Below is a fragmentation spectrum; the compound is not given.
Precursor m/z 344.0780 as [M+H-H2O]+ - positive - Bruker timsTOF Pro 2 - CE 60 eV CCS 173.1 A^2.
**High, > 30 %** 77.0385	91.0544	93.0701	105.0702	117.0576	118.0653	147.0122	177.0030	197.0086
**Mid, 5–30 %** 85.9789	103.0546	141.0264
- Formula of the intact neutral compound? C15H15ClF3N3O2
- Proposed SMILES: c1(CNC(=O)Cn2nc(C(F)(F)F)c(Cl)c2C)ccccc1CO
